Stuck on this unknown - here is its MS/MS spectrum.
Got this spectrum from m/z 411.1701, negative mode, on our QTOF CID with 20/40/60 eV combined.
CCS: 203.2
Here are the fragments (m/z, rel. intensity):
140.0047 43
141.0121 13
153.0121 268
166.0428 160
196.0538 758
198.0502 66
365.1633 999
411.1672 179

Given [M+HCOO]-, one obtains M = 411.1701 - 44.9982 = 366.1719 Da.
Elemental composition C19H27ClN2O3 (+2.4 ppm, RDBE 7), picked from 66 formulas within 10 ppm.
Assigned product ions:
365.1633 C19H26ClN2O3-, loss of formic acid from the adduct (CH2O2)
196.0538 C10H11ClNO-, loss of C10H17NO4
166.0428 C9H9ClN-, loss of C11H19NO5
153.0121 C8H6ClO-, loss of C12H22N2O4
140.0047 C7H5ClO-, loss of C13H23N2O4
Assigned: 2-(3-chlorophenyl)-N-[(2,2-dimethyloxan-4-yl)methyl]morpholine-4-carboxamide / C19H27ClN2O3 / CC1(C)CC(CNC(=O)N2CCOC(c3cccc(Cl)c3)C2)CCO1
